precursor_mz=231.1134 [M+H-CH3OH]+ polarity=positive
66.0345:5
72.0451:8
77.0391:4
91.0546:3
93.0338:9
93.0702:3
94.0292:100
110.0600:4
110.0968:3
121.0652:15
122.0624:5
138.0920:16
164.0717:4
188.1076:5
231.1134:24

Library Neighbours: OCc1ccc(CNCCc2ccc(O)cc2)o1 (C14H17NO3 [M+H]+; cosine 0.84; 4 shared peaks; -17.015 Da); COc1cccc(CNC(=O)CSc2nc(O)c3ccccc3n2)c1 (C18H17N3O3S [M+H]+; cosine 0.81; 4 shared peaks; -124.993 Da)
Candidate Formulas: C14H18N2O3 (+2.3 ppm), C12H23O4P (-4.0 ppm), C9H19ClN6O (+5.5 ppm); 13 CHNOPSFCl formulas within 10 ppm
Formula: C14H18N2O3
Fragments: 188.1076 C12H14NO+; 138.0920 C8H12NO+; 122.0624 C7H8NO+; 121.0652 C8H9O+; 94.0292 C5H4NO+; 93.0338 C6H5O+; 72.0451 C3H6NO+; 66.0345 C4H4N+
Smiles: [nH]1cccc1C(=O)NC1C2CCC(C2)C1C(=O)OC
Name: methyl 3-(1H-pyrrole-2-amido)bicyclo[2.2.1]heptane-2-carboxylate
Instrument: Bruker timsTOF Pro 2
Collision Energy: stepped 20/40/60 eV
Ccs: 149.5
